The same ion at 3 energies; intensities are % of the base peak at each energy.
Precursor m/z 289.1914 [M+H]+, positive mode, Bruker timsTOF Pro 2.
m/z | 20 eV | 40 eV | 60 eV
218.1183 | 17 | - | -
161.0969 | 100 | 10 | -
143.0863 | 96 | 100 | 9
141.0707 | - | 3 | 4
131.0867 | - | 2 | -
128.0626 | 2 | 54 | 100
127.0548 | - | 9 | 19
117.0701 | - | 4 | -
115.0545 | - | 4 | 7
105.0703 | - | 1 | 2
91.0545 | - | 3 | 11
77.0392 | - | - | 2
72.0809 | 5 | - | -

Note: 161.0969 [C11H13O+] is the top peak at low CE, replaced by 128.0626 [C10H8+] once the energy is high.
Q: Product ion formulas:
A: 218.1183 C13H16NO2+; 161.0969 C11H13O+; 143.0863 C11H11+; 128.0626 C10H8+; 127.0548 C10H7+; 91.0545 C7H7+
Q: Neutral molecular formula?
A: C17H24N2O2
Q: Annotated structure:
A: C(=O)(CNC(=O)c1ccccc1CC(C)C)NCC1CC1
Q: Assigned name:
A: N-(cyclopropylmethyl)-2-{[2-(2-methylpropyl)phenyl]formamido}acetamide
